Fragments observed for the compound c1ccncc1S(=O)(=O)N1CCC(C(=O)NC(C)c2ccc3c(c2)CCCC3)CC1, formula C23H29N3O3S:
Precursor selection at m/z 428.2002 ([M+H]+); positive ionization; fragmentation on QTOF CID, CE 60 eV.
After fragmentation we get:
78.0340:4 91.0545:8 115.0546:7 117.0703:100 129.0703:4 130.0778:6 131.0860:36 159.1176:89
